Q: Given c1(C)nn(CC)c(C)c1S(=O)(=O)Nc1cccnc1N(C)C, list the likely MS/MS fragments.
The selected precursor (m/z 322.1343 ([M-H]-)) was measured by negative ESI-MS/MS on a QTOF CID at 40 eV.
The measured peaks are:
63.963 4 O2S-
95.061 21 C5H7N2-
107.061 4 C6H7N2-
123.092 19 C7H11N2-
123.094 36
158.013 35
187.056 100 C7H11N2O2S-
322.135 23 C14H20N5O2S-
Ion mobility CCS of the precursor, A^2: 174.4
